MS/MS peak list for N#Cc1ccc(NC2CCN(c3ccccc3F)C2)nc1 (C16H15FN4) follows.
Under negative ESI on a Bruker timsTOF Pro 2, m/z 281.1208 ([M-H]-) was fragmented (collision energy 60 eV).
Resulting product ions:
masses = [118.041, 91.030, 116.025, 117.045, 110.042, 95.030, 142.040, 90.035]
heights = [100, 91, 82, 58, 52, 30, 27, 25]
ann = ["C6H4N3-", "C5H3N2-", "C6H2N3-", "C7H5N2-", "C6H5FN-", "C6H4F-", "C8H4N3-", "C6H4N-"]
